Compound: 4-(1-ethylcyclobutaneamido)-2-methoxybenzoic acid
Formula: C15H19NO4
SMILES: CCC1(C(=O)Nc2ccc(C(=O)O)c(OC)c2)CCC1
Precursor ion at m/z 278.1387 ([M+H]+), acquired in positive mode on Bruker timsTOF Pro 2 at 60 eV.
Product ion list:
65.0392	0.060 [C5H5+]
77.0386	0.071 [C6H5+]
78.0346	0.089 [C5H4N+]
79.0422	0.629 [C5H5N+]
80.0269	0.066 [C5H4O+]
83.0862	0.296 [C6H11+]
91.0425	0.081 [C6H5N+]
92.0504	0.366 [C6H6N+]
93.0323	0.036 [C6H5O+]
105.0524	0.051
107.0370	1.000 [C6H5NO+]
108.0218	0.542 [C6H4O2+]
120.0452	0.158 [C7H6NO+]
121.0297	0.062 [C7H5O2+]
134.0612	0.098 [C8H8NO+]
135.0317	0.238 [C7H5NO2+]
136.0157	0.123 [C7H4O3+]
150.0549	0.562 [C8H8NO2+]
151.0391	0.125 [C8H7O3+]
